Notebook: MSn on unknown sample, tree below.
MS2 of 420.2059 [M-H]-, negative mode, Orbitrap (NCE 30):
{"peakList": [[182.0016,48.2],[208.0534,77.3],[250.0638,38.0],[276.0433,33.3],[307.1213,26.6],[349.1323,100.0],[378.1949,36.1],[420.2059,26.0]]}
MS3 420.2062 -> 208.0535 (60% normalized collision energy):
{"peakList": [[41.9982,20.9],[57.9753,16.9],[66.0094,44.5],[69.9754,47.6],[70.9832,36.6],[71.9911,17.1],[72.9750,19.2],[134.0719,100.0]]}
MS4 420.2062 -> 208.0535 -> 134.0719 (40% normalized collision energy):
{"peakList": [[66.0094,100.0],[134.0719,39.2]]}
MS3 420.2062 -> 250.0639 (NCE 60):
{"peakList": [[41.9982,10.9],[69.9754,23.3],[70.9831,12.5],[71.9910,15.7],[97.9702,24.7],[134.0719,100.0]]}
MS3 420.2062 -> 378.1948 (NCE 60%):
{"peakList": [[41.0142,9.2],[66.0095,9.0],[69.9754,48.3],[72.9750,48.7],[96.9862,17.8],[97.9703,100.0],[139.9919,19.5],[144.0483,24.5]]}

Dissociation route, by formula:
C20H30N5O3S- -(C11H20N2O2)-> C9H10N3OS-
C20H30N5O3S- -(C2H2O)-> C18H28N5O2S-
Composition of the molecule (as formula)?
C20H31N5O3S
Can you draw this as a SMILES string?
CCCCNC(=O)C1CCN(c2nc(NC(C)=O)c(C(=O)N3CCCC3)s2)CC1
What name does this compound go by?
N-BUTYL-1-[4-ACETAMIDO-5-(PYRROLIDINE-1-CARBONYL)-1,3-THIAZOL-2-YL]PIPERIDINE-4-CARBOXAMIDE
